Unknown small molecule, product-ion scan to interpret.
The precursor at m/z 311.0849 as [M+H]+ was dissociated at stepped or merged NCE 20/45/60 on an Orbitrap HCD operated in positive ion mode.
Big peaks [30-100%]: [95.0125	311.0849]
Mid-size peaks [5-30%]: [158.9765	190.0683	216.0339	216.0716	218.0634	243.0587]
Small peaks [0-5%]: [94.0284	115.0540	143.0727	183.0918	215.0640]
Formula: C17H14N2O2S
Smiles: Cn1c2c(sc1=NC(=O)c1ccco1)CCc1ccccc1-2
